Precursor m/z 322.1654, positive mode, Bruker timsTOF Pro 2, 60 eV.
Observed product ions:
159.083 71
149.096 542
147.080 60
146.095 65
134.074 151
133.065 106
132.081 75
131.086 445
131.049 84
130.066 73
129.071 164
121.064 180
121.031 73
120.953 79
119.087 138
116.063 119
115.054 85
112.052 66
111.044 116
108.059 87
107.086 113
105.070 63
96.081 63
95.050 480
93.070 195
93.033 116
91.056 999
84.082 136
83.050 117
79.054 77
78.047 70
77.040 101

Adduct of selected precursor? [M+H]+
Formula: C17H23NO5
Compound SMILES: C1(C(=O)N2CCCCC2c2ccc(C)o2)=CC(O)C(O)C(O)C1
